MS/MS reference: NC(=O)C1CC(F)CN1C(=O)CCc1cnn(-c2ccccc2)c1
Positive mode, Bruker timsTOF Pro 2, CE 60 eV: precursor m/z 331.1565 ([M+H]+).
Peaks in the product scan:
- dominant, >30%: 77.039 [C6H5+], 88.056 [C4H7FN+], 128.050 [C9H6N+], 130.066, 157.077 [C10H9N2+]
- intermediate, 5-30%: 68.050 [C4H6N+], 103.055 [C5H8FO+], 104.050, 117.058, 142.053 [C9H6N2+], 145.077 [C6H10FN2O+], 156.068 [C10H8N2+]
Collision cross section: 176.0
